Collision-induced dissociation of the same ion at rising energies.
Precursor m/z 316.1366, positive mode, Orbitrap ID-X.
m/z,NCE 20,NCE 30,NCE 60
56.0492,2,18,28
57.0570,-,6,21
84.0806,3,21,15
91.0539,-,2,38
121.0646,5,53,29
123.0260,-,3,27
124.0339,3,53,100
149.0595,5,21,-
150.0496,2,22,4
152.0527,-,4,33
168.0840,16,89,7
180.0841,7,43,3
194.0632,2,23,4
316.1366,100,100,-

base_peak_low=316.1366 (C18H22NO2S+); base_peak_high=124.0339 (C7H8S+)
Question: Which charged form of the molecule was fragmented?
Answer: [M+H]+
Question: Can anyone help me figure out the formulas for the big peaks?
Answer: 194.0632 C10H12NOS+; 180.0841 C10H14NS+; 168.0840 C9H14NS+; 152.0527 C8H10NS+; 150.0496 C9H10S+; 149.0595 C9H9O2+; 124.0339 C7H8S+; 123.0260 C7H7S+
Question: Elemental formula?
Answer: C18H21NO2S
Question: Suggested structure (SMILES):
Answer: Cc1ccccc1OCC(=O)N1CCC(c2ccsc2)CC1
